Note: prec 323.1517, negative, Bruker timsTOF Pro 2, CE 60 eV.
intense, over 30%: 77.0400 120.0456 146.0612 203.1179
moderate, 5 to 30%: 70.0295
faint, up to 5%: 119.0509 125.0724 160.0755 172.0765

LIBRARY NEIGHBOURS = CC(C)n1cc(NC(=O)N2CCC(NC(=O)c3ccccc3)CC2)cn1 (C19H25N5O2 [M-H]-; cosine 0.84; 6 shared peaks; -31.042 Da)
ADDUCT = [M-H]-
FORMULA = C18H20N4O2
SMILES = O=C(NC1CCN(C(=O)Nc2cccnc2)CC1)c1ccccc1
